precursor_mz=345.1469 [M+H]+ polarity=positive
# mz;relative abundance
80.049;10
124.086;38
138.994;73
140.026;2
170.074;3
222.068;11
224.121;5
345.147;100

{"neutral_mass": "344.1404", "candidate_formulas": "C18H21ClN4O (-2.2 ppm), C19H16N6O (+3.1 ppm), C15H30ClFOS2 (-4.2 ppm), C11H20N8O3S (+5.0 ppm); 37 CHNOPSFCl formulas within 5 ppm", "formula": "C18H21ClN4O", "fragments": "222.068 C12H13ClNO+; 138.994 C7H4ClO+; 124.086 C6H10N3+; 80.049 C5H6N+", "smiles": "Cc1cc(N(C)C2CCN(C(=O)c3cccc(Cl)c3)CC2)ncn1", "instrument": "Orbitrap ID-X", "collision_energy": "NCE 20/45/60 merged"}
